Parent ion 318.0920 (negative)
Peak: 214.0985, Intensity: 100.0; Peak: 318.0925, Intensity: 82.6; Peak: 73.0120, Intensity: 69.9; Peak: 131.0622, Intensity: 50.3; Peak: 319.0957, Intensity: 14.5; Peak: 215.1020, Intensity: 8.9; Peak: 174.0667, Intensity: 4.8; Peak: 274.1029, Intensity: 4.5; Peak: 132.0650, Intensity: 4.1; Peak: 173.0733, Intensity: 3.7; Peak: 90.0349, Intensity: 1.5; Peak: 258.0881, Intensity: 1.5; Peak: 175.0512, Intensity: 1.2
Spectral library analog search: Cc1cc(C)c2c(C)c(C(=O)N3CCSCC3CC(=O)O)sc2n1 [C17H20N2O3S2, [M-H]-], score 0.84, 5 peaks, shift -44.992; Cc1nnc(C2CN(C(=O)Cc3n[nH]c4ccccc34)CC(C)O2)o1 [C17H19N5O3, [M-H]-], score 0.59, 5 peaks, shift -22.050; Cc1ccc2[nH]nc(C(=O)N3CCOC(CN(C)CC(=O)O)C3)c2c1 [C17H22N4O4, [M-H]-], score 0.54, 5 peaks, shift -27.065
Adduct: [M-H]-
Possible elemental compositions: C15H17N3O3S (+0.7 ppm), C10H24Cl2N3O2P (+3.0 ppm), C20H14FNO2 (-5.0 ppm), C11H16F2N5O2P (-5.3 ppm), C16H18NO4P (+6.1 ppm); 60 CHNOPSFCl formulas within 10 ppm
Molecular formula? C15H17N3O3S
Formula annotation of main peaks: 274.1029 C14H16N3OS-, 214.0985 C12H12N3O-, 174.0667 C9H8N3O-, 173.0733 C10H9N2O-, 131.0622 C8H7N2-, 73.0120 C3H5S-
Please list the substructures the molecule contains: carboxylic acid; amide; thioether; pyridine; imidazole
Inferred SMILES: Cc1cccc2nc(C(=O)N3CCSCC3CC(=O)O)cn12
MS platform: Bruker timsTOF Pro 2
Energy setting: 20/40/60 eV combined
Collision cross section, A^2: 175.5
